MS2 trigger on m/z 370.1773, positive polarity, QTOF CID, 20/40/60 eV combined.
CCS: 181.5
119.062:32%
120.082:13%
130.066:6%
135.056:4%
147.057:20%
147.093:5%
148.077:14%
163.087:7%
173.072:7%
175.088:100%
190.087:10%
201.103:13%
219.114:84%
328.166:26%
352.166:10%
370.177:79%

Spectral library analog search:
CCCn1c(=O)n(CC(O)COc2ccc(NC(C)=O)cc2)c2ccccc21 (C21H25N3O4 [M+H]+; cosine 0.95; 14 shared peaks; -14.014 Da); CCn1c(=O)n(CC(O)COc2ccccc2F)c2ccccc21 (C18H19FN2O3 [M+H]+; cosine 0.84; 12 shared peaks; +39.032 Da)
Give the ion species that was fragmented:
[M+H]+
Give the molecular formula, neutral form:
C20H23N3O4
Which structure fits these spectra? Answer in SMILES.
CCn1c(=O)n(CC(O)COc2ccc(NC(C)=O)cc2)c2ccccc21
